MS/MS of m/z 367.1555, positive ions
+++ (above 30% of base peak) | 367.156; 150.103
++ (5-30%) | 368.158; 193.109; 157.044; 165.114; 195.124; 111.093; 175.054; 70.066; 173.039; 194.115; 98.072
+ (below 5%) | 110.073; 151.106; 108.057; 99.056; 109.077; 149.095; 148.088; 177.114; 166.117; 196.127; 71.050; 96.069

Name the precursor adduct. [M+H]+
Monoisotopic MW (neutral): 366.1474
Molecular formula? C15H22N6O3S
Give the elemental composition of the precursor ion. C15H23N6O3S+
Top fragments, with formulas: 195.124 C9H15N4O+; 193.109 C9H13N4O+; 165.114 C8H13N4+; 157.044 C6H9N2OS+; 150.103 C8H12N3+
From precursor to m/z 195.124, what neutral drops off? C6H8N2O2S
Canonical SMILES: CC(C)c1nc(S(=O)(=O)NC2CCCN(c3ccnn3C)C2=O)c[nH]1
State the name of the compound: N-[1-(1-methyl-1H-pyrazol-5-yl)-2-oxopiperidin-3-yl]-2-(propan-2-yl)-1H-imidazole-4-sulfonamide
Instrument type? Bruker timsTOF Pro 2
CE: stepped 20/40/60 eV
Collision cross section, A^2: 184.2
